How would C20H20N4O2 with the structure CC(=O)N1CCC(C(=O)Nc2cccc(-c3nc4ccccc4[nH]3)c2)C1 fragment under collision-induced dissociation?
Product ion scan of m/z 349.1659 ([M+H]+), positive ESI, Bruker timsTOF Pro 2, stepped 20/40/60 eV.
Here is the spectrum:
98.0604 / 9% "C5H8NO+"; 193.0767 / 3% "C13H9N2+"; 210.1037 / 70% "C13H12N3+"; 222.1034 / 2% "C14H12N3+"; 236.0831 / 2% "C14H10N3O+"; 278.1295 / 2% "C17H16N3O+"; 307.1566 / 13% "C18H19N4O+"; 349.1679 / 100% "C20H21N4O2+"
Ion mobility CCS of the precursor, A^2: 178.0
